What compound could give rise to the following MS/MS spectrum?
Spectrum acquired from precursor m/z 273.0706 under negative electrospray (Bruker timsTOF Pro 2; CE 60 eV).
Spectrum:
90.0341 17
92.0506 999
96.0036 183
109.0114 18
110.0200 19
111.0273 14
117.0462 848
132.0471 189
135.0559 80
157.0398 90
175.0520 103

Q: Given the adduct [M-H]-, what is the neutral mass? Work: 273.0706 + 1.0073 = 274.0779 Da.
Elemental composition C14H14N2O2S (+1.0 ppm, RDBE 9), picked from 42 formulas within 10 ppm.
Proposed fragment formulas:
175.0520 C9H7N2O2-, loss of C5H6S
157.0398 C9H5N2O-, loss of C5H8OS
135.0559 C7H7N2O-, loss of C7H6OS
132.0471 C8H6NO-, loss of C6H7NOS
117.0462 C7H5N2-, loss of C7H8O2S
96.0036 C5H4S-, loss of C9H9N2O2
92.0506 C6H6N-, loss of C8H7NO2S
Fragment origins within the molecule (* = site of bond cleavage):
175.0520 *CC(=O)Nc1ccc(C(N)=O)cc1
135.0559 *Nc1ccc(C(N)=O)cc1
132.0471 *CC(=O)Nc1ccc(*)cc1
96.0036 *Cc1ccsc1
ID: NC(=O)c1ccc(NC(=O)CCc2ccsc2)cc1  FORMULA: C14H14N2O2S
